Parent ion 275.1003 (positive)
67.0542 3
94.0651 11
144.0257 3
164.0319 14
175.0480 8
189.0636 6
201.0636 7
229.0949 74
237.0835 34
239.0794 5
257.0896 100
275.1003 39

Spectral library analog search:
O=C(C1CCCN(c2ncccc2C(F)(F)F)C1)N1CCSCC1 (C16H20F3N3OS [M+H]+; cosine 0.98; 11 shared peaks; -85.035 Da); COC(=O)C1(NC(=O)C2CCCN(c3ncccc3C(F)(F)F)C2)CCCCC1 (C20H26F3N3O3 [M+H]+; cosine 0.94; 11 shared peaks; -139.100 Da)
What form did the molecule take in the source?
[M+H]+
Which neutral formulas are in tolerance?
C12H13F3N2O2 (+0.4 ppm), C10H10N8O2 (+1.3 ppm), C9H14F4N2O3 (-3.8 ppm), C8H15N6O3P (-4.7 ppm); 15 CHNOPSFCl formulas within 5 ppm
Anyone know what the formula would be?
C12H13F3N2O2
Fragment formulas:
257.0896 C12H12F3N2O+, 239.0794 C12H10F3N2+, 237.0835 C12H11F2N2O+, 229.0949 C11H12F3N2+, 201.0636 C9H8F3N2+, 189.0636 C8H8F3N2+, 175.0480 C7H6F3N2+, 94.0651 C6H8N+
Predicted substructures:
carboxylic acid, pyridine, piperidine, trifluoromethyl
Assigned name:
1-[3-(trifluoromethyl)pyridin-2-yl]piperidine-3-carboxylic acid
Connectivity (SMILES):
O=C(O)C1CCCN(c2ncccc2C(F)(F)F)C1
Instrument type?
Orbitrap ID-X
CE:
NCE 30%
